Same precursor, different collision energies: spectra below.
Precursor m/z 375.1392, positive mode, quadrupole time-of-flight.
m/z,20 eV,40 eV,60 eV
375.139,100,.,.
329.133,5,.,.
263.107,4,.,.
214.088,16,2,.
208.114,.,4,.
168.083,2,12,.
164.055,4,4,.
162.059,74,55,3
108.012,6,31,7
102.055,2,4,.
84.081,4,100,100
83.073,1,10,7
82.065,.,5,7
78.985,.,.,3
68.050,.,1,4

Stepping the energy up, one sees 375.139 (C16H24FN2O5S+) lose its lead to 84.081 (C5H10N+).
ADDUCT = [M+H]+
FRAGMENTS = 214.088 C10H13FNO3+, 168.083 C9H11FNO+, 162.059 C6H12NO2S+, 108.012 C2H6NO2S+, 84.081 C5H10N+
FORMULA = C16H23FN2O5S
SMILES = CS(=O)(=O)N1CCC(N(CCOc2ccc(F)cc2)CC(=O)O)CC1
